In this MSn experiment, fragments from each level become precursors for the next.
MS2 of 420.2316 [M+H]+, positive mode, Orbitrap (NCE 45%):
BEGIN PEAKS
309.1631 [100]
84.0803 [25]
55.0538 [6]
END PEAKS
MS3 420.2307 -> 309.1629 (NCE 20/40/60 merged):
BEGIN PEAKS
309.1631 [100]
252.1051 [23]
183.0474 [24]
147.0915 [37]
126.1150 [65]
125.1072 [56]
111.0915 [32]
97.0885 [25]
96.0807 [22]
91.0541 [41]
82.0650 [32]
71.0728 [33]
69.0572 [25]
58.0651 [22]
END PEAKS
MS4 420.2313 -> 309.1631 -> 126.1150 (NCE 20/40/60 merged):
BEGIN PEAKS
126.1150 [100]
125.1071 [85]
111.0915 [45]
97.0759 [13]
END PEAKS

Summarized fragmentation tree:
C22H34N3O3S+ -(C6H9NO)-> C16H25N2O2S+ -(C9H11O2S)-> C7H14N2+
Which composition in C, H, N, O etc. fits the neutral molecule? C22H33N3O3S. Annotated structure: CCCc1ccc(S(=O)(=O)N2CCCN(C3CCN(CC4CC4)C3=O)CC2)cc1. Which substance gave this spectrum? 1-(CYCLOPROPYLMETHYL)-3-[4-(4-PROPYLBENZENESULFONYL)-1,4-DIAZEPAN-1-YL]PYRROLIDIN-2-ONE.
